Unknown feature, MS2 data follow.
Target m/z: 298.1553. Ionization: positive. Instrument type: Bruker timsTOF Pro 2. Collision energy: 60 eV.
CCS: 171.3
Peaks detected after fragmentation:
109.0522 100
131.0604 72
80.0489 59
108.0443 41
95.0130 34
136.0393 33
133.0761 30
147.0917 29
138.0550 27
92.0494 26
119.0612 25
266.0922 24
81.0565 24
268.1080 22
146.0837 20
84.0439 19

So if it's [M+H]+, the molecule itself is 298.1553 - 1.0073 = 297.1480 Da.
22 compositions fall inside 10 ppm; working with C17H19N3O2 (+1.0 ppm; RDBE 10).
Fragment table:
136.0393 C7H6NO2+, loss of C10H14N2
131.0604 C8H7N2+, loss of C9H13NO2
109.0522 C6H7NO+, loss of C11H13N2O
108.0443 C6H6NO+, loss of C11H14N2O
80.0489 C5H6N+, loss of C12H14N2O2
Each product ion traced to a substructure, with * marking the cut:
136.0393 *C(=O)c1ccc(=O)n(C)c1
131.0604 *N1CCN(*)c2ccccc21
109.0522 *c1ccc(=O)n(C)c1
108.0443 *c1ccc(=O)n(C)c1
Structure: c1(=O)ccc(C(=O)N2CCN(CC)c3ccccc32)cn1C (C17H19N3O2).
